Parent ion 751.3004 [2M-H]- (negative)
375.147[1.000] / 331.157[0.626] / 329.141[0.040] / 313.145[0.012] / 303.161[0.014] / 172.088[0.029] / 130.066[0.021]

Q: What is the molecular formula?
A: C21H20N4O3
Q: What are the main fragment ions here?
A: 375.147 C21H19N4O3-; 331.157 C20H19N4O-; 329.141 C20H17N4O-
Q: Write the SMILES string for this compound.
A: Cc1nc(C)n(-c2ccc(C(=O)N3Cc4ccccc4CC3C(=O)O)cc2)n1
Q: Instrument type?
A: Bruker timsTOF Pro 2
Q: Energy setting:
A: 40 eV
Q: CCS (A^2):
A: 272.3
